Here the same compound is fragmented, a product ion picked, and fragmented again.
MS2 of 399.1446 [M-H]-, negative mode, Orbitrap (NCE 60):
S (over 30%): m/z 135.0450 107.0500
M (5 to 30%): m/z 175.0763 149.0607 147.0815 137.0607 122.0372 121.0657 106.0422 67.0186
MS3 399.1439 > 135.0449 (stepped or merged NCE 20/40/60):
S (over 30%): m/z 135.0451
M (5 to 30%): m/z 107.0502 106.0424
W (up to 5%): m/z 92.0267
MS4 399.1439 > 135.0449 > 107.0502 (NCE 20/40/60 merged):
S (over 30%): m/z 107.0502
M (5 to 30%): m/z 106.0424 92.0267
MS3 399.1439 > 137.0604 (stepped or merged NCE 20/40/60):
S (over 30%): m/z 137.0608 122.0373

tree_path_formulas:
C22H23O7- -(C14H16O5)-> C8H7O2- -(CO)-> C7H7O-
C22H23O7- -(C14H14O5)-> C8H9O2-
1. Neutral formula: C22H24O7
2. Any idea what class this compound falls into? Organoheterocyclic compounds / Azaphilones
3. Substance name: Kasanosin C
4. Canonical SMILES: C1(O)CC2=C(COC(C=CC)=C2)C(=O)C1(C)OC(=O)c1c(C)cc(O)cc1OC
